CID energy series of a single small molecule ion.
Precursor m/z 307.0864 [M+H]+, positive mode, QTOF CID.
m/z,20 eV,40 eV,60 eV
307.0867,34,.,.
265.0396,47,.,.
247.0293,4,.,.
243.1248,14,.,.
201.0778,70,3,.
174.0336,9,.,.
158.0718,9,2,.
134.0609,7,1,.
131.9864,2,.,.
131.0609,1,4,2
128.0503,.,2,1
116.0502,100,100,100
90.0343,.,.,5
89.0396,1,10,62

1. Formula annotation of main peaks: 265.0396 C10H9N4O3S+, 116.0502 C8H6N+, 89.0396 C7H5+
2. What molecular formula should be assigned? C13H14N4O3S
3. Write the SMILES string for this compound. c1(S(=O)(=O)Cc2ccccc2C#N)nnc(O)n1CCC
